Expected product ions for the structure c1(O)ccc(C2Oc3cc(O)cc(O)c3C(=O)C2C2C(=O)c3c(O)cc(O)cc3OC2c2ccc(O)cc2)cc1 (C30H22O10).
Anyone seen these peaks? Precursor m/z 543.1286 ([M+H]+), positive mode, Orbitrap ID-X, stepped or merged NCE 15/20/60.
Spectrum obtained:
107.0490 2
153.0184 100
199.0758 3
231.0661 5
417.0996 5
543.1312 3
